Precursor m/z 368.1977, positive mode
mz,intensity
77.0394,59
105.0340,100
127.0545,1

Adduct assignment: [M+H]+
Which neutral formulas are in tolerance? C21H25N3O3 (+2.3 ppm), C16H31FNO5P (-5.3 ppm), C16H25F4N3O2 (+5.8 ppm), C11H29N9OS2 (-8.8 ppm); 46 CHNOPSFCl formulas within 10 ppm
Formula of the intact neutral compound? C21H25N3O3
For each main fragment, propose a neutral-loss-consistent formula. 105.0340 C7H5O+, 77.0394 C6H5+
Which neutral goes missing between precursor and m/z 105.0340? C14H21N3O2
Substructure-indicative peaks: 105.0340 = benzoyl, 77.0394 = phenyl
Molecule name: 5-[(2R)-1-benzoylpyrrolidin-2-yl]-3-{5-oxaspiro[3.5]nonan-8-yl}-1,2,4-oxadiazole
Output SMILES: O=C(c1ccccc1)N1CCCC1c1nc(C2CCOC3(CCC3)C2)no1
Which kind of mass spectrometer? Bruker timsTOF Pro 2
Which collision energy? 60 eV
CCS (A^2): 191.3
